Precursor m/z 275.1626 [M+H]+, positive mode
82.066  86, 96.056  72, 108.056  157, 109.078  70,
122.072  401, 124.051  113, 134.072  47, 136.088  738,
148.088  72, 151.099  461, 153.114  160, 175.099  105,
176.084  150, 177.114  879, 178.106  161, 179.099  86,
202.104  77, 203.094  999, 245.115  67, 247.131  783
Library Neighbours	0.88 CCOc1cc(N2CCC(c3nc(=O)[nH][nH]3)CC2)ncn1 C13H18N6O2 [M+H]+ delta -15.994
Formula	C13H18N6O
Precursor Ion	C13H19N6O+
Fragments	247.131 C11H15N6O+; 151.099 C7H11N4+; 136.088 C7H10N3+
Neutral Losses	C2H4 (ethylene) to 247.131
Smiles	CCOc1cc(N2CCC(c3nnc[nH]3)CC2)ncn1
Instrument	Bruker timsTOF Pro 2
Collision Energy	40 eV
Ccs	166.8
